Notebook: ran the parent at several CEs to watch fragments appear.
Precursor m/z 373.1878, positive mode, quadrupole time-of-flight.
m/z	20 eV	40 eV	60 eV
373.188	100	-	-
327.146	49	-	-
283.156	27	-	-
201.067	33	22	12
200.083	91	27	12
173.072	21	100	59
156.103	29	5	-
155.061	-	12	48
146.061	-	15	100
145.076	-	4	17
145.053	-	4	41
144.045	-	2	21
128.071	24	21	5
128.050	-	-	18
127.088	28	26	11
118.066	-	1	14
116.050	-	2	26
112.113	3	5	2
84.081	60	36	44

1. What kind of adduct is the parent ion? [M+H]+
2. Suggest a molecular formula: C19H24N4O4
3. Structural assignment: C(=O)(OCC)N1CCC(NC(=O)Cc2nn(C)c(=O)c3ccccc23)CC1
